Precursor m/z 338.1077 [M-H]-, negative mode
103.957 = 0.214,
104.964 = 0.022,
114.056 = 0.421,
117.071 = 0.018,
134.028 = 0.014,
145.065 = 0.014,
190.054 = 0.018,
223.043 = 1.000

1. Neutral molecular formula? C16H21NO5S
2. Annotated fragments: 223.043 C11H11O3S-; 114.056 C5H8NO2-; 103.957 C2O3S-
3. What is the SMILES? O=C(O)C1CCCN1C(=O)CS(=O)(=O)CCCc1ccccc1
4. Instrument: Bruker timsTOF Pro 2
5. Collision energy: 40 eV
6. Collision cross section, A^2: 188.4
